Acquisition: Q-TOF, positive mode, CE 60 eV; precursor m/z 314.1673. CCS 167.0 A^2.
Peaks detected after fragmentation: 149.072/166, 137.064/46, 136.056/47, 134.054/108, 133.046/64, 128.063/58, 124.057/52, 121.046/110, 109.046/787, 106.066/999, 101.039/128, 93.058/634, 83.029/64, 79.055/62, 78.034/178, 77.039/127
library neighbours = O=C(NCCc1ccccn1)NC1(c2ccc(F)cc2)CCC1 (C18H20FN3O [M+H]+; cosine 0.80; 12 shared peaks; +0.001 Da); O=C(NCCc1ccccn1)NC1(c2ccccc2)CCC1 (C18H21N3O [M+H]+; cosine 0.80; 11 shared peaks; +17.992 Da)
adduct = [M+H]+
candidate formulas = C18H20FN3O (+3.1 ppm), C10H19N9O3 (-3.4 ppm), C12H22F3N3O3 (-4.2 ppm), C13H20F5N3 (+7.3 ppm), C9H24ClN7O3 (-9.2 ppm); 27 CHNOPSFCl formulas within 10 ppm
formula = C18H20FN3O
precursor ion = C18H21FN3O+
diagnostic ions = 109.046 = fluorobenzyl; 77.039 = phenyl
groups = urea, benzene ring, pyridine, aryl fluoride
smiles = O=C(NCCc1cccnc1)NCC1(c2cccc(F)c2)CC1
